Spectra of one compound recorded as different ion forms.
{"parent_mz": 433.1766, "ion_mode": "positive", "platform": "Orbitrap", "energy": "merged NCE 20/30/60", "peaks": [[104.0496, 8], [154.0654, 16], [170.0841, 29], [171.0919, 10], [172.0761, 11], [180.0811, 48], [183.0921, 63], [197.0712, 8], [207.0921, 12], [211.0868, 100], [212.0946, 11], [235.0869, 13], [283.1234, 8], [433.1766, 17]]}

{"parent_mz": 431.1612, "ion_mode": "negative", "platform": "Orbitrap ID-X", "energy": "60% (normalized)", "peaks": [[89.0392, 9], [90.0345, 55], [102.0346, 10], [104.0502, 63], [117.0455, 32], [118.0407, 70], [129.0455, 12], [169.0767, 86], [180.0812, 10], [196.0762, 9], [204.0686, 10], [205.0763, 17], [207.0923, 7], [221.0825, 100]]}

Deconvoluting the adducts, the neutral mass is 432.1693 from 433.1766 as [M+H]+; 432.1685 from 431.1612 as [M-H]-.
Which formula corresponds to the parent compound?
C26H20N6O
Fragment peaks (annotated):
from the [M-H]- precursor, 221.0825 C13H9N4-; 196.0762 C13H10NO-; 169.0767 C11H9N2-; 129.0455 C8H5N2-; 117.0455 C7H5N2-
Assigned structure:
O=C(Cn1nnc(-c2ccncc2)c1-c1ccccc1)Nc1ccc(-c2ccccc2)cn1
State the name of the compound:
IWP-O1
